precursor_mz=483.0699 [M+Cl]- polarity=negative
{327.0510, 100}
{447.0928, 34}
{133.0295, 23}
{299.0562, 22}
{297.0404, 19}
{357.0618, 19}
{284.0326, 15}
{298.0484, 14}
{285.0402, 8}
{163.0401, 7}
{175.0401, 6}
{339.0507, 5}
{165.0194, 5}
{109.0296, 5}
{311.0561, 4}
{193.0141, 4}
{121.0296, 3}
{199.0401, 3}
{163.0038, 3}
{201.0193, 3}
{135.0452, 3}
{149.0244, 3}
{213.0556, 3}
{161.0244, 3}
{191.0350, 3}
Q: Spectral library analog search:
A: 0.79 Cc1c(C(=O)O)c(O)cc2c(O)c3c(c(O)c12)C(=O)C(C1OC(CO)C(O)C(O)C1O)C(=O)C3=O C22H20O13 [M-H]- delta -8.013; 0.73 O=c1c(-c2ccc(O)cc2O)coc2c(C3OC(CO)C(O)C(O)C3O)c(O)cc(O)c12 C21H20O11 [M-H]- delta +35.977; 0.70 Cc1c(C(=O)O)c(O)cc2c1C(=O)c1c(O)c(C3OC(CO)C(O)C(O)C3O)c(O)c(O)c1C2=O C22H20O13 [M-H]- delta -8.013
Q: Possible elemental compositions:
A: C21H20O11 (-0.1 ppm), C14H26ClFN4O5S2 (-2.7 ppm), C12H20ClF3N8O3S (-3.3 ppm), C16H14F2N10O2S (+3.4 ppm), C15H16ClF3N8O3 (+4.2 ppm); 168 CHNOPSFCl formulas within 5 ppm
Q: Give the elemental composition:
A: C21H20O11
Q: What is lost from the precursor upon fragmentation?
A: ClH (hydrogen chloride) to 447.0928
Q: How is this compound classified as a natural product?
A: Shikimates and Phenylpropanoids / Flavonoids
Q: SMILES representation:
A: O=c1cc(-c2ccc(O)c(O)c2)oc2c(C3OC(CO)C(O)C(O)C3O)c(O)cc(O)c12
Q: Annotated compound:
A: Orientin
Q: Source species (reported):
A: Passiflora incarnata, Vitex polygama, among others
Q: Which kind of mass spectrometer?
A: Orbitrap ID-X, MSn scans merged into one pseudo-MS2
Q: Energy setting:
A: NCE 15/20/40/60 merged
